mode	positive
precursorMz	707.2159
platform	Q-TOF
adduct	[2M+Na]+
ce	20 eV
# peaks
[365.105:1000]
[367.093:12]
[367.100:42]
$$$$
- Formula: C17H18N4O2S
- Molecular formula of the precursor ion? C34H36N8NaO4S2+
